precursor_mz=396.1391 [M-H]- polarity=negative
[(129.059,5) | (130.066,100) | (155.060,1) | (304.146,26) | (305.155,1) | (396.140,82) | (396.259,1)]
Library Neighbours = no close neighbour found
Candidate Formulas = C21H23N3O3S (+0.9 ppm), C16H18F3N7O2 (-2.6 ppm), C9H20F5N9OS (+8.1 ppm), C24H19N3O3 (+9.4 ppm); 121 CHNOPSFCl formulas within 10 ppm
Formula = C21H23N3O3S
Smiles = O=S1(=O)CCCN1c1ccc(C(C)NC(=O)c2c(C)[nH]c3ccccc23)cc1
Instrument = Bruker timsTOF Pro 2
Collision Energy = stepped 20/40/60 eV
Ccs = 207.5
